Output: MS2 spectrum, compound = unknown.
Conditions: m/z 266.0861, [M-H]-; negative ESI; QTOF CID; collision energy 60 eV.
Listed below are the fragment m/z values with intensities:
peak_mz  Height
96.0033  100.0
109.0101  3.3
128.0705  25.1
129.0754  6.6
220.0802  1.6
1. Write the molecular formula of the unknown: C13H17NO3S
2. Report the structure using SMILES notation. C1CCC(C(=O)O)CN1C(=O)C(C)c1cccs1
3. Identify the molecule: 1-[2-(thiophen-2-yl)propanoyl]piperidine-3-carboxylic acid
